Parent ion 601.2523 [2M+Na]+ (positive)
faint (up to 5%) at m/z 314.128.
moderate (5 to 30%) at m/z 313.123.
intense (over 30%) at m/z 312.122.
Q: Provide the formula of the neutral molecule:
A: C16H19NO4
Q: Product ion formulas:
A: 312.122 C16H19NNaO4+
Q: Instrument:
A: Bruker timsTOF Pro 2
Q: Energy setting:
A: 20 eV
Q: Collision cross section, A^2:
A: 225.8
